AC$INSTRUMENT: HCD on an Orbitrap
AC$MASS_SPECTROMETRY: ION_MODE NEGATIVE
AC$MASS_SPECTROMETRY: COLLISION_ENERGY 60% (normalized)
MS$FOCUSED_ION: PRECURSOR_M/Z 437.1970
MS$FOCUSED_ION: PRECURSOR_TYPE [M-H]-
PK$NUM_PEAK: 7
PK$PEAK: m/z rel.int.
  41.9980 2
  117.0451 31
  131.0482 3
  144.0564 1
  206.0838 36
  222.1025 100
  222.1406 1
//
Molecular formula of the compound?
C27H26N4O2
Elucidated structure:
COCCn1cc(CC(=O)NC(c2ccccc2)c2nc3ccccc3[nH]2)c2ccccc21
Name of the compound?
N-[1H-benzimidazol-2-yl(phenyl)methyl]-2-[1-(2-methoxyethyl)-1H-indol-3-yl]acetamide
